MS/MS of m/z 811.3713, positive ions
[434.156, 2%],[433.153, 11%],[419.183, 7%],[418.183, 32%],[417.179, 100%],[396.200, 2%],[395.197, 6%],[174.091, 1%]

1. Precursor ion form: [2M+Na]+
2. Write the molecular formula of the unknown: C23H26N2O4
3. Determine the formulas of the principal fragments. 417.179 C23H26N2NaO4+
4. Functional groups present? amide; lactam; benzene ring
5. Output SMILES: O=C(NCc1ccc(N2CCCC2=O)cc1)c1ccc(OCC2CCCO2)cc1
6. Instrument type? Bruker timsTOF Pro 2
7. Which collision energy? 40 eV
8. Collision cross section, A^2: 285.4
